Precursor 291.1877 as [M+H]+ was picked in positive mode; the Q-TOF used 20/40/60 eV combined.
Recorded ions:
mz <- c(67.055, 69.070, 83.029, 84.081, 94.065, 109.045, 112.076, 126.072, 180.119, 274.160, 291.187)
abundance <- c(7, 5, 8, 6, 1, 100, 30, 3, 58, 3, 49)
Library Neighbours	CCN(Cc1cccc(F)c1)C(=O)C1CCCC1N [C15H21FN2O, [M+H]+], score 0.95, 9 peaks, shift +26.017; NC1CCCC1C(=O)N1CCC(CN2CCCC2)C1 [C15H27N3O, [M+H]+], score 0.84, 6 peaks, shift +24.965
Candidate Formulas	C19H27Cl (+1.0 ppm), C17H23FN2O (+3.4 ppm), C17H26N2S (-4.3 ppm); 13 CHNOPSFCl formulas within 10 ppm
Formula	C17H23FN2O
Fragments	180.119 C11H15FN+, 112.076 C6H10NO+, 109.045 C7H6F+, 84.081 C5H10N+, 69.070 C5H9+, 67.055 C5H7+
Groups	amide, primary amine, benzene ring, aryl fluoride
Smiles	NC1CCC(C(=O)N(Cc2ccc(F)cc2)CC2CC2)C1
